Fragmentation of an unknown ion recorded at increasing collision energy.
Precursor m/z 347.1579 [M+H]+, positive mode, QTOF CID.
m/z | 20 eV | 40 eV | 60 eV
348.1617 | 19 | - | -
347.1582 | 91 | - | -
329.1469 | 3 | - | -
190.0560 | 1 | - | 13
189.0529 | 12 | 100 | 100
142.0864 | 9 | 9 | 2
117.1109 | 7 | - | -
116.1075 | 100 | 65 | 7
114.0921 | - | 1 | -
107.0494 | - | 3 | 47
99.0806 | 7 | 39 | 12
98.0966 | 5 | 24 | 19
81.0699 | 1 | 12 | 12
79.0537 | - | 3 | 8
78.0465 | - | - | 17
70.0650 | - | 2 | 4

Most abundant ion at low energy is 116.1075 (C6H14NO+); at high energy it is 189.0529 (C9H8F3O+).
State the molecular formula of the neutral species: C16H21F3N2O3. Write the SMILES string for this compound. CC1(CO)CCCN1C(=O)NCc1ccc(OCC(F)(F)F)cc1.
